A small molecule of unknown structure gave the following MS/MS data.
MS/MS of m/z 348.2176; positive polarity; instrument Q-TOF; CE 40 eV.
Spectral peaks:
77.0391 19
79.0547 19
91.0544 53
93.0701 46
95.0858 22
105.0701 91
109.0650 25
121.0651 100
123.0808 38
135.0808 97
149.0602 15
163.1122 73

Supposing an [M+H]+ ion, M works out to 348.2176 - 1.0073 = 347.2103 Da.
Elemental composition C20H29NO4 (+1.9 ppm, RDBE 7), picked from 22 formulas within 10 ppm.
Fragment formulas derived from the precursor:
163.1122 C11H15O+, loss of C9H15NO3
135.0808 C9H11O+, loss of C11H19NO3
121.0651 C8H9O+, loss of C12H21NO3
105.0701 C8H9+, loss of C12H21NO4
91.0544 C7H7+, loss of C13H23NO4; benzyl/tropylium
Explained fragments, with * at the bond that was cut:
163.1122 *COc1cc(C)ccc1C(C)C
121.0651 *COc1cc(C)ccc1*
91.0544 *c1ccc(C)cc1*
With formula C20H29NO4, the structure that explains the spectrum is Cc1ccc(C(C)C)c(OCC(=O)NC2CC(O)C23CCOCC3)c1.
Caveat: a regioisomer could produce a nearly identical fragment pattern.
